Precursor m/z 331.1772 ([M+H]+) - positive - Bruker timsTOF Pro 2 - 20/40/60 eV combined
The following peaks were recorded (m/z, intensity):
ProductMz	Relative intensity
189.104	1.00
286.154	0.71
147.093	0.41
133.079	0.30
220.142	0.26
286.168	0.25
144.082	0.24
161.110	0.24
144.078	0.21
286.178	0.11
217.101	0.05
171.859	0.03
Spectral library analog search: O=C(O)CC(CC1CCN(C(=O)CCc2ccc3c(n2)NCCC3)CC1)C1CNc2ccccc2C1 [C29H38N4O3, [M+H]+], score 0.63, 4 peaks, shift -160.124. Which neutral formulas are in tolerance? C10H22N10OS (+0.1 ppm), C17H22N4O3 (+2.2 ppm), C9H26N6O5S (+4.2 ppm), C12H23ClN8O (+4.8 ppm); 39 CHNOPSFCl formulas within 10 ppm. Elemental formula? C17H22N4O3. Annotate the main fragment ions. 286.178 C16H22N4O+, 286.154 C16H20N3O2+, 189.104 C11H13N2O+, 161.110 C10H13N2+, 147.093 C9H11N2+, 144.082 C10H10N+, 133.079 C8H9N2+. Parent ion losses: CH3NO (formamide (or NH3 + CO)) to 286.154. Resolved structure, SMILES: N1C(=O)CCC1C(=O)Nc1cccc(CN2CCCC2C(N)=O)c1.
